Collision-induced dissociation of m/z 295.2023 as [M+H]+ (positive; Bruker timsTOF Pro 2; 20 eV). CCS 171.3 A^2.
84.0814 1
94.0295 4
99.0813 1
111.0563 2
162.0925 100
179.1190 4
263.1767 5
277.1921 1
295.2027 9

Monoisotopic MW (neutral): 294.1943. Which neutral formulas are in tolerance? C13H27FN2O4 (-1.6 ppm), C16H26N2O3 (+2.3 ppm), C14H28F2N2S (+3.0 ppm), C16H26F4 (-6.9 ppm), C16H29ClF2 (+8.3 ppm); 13 CHNOPSFCl formulas within 10 ppm. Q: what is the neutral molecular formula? C16H26N2O3. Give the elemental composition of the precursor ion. C16H27N2O3+. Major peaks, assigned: 263.1767 C15H23N2O2+, 179.1190 C10H15N2O+, 162.0925 C10H12NO+. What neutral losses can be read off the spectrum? CH4O (methanol) to 263.1767. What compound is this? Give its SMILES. COCC(C)(CCO)NC(=O)c1cccn1C1CCCC1.
